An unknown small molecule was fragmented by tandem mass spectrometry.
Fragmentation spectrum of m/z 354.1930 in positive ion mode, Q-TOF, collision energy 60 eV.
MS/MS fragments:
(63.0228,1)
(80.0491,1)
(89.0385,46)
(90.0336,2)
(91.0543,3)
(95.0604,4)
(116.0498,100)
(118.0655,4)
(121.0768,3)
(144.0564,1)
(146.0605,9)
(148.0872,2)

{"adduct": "[M+H]+", "neutral_mass": "353.1852", "precursor_ion": "C19H24N5O2+", "fragments": "146.0605 C9H8NO+; 116.0498 C8H6N+; 89.0385 C7H5+", "diagnostic_ions": "91.0543 = benzyl/tropylium", "formula": "C19H23N5O2", "rdbe": "11", "groups": "amide; methoxy; tertiary amine; nitrile; benzene ring; pyrrolidine; pyrazole", "smiles": "CNC(=O)C1CN(Cc2cc(C#N)ccc2OC)CC1c1cnn(C)c1", "name": "(3R,4S)-1-[(5-cyano-2-methoxyphenyl)methyl]-N-methyl-4-(1-methyl-1H-pyrazol-4-yl)pyrrolidine-3-carboxamide"}
